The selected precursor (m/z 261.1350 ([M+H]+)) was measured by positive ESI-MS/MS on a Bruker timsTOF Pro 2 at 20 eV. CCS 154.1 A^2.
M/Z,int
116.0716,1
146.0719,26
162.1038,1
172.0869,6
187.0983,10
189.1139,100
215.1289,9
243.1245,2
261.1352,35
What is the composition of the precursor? C13H17N4O2+. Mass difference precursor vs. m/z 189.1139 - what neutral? C3H4O2. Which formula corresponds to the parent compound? C13H16N4O2. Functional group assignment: amide; alcohol; nitrile; pyridine; piperazine. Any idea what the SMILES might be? CC(O)C(=O)N1CCN(c2cccc(C#N)n2)CC1.
